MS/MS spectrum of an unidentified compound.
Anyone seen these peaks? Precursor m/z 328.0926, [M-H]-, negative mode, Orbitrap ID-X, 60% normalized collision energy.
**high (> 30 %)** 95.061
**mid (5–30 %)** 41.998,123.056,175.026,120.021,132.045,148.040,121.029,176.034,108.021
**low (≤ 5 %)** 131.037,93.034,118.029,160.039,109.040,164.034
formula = C16H15N3O5
smiles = CC(=NNC(=O)CNC(=O)c1ccc2c(c1)OCO2)c1ccco1
